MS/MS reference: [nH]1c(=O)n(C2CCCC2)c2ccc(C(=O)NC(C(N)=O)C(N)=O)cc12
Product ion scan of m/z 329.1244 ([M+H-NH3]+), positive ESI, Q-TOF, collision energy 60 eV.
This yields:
90.033   0.04
104.050   0.06
105.045   0.52
131.059   0.05
132.068   0.24
133.041   1.00
135.056   0.08
144.056   0.08
145.040   0.39
145.063   0.07
146.073   0.05
147.055   0.11
160.050   0.07
161.035   0.65
172.051   0.40
173.059   0.44
CCS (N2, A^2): 181.8
